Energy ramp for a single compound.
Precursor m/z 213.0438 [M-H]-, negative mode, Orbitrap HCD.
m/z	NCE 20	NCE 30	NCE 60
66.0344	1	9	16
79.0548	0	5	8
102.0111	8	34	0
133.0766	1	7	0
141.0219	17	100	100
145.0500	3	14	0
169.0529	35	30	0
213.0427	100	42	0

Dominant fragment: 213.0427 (C9H10ClN2O2-) at low energy, 141.0219 (C6H6ClN2-) at high energy.
Which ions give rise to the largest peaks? 141.0219 C6H6ClN2-
Identify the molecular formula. C9H11ClN2O2
Structure, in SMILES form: CC(C(=O)O)n1cc(Cl)c(C2CC2)n1
Molecule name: 2-(4-chloro-3-cyclopropyl-1H-pyrazol-1-yl)propanoic acid
